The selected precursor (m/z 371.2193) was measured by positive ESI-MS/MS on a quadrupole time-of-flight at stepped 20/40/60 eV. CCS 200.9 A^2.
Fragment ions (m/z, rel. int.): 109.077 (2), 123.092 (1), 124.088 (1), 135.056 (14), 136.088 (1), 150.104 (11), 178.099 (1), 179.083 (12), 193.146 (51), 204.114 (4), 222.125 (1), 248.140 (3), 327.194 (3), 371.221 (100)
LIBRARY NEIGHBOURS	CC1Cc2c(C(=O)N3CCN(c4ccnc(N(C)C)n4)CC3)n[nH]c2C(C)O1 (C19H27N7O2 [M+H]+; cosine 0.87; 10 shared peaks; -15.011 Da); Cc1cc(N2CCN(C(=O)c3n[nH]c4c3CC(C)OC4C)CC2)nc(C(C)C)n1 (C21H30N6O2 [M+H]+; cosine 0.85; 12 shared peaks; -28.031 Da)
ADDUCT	[M+H]+
FORMULA	C19H26N6O2
GROUPS	amide; piperazine; pyrazole; pyrimidine
SMILES	Cc1cc(N2CCN(C(=O)c3n[nH]c4c3CC(C)OC4C)CC2)nc(C)n1
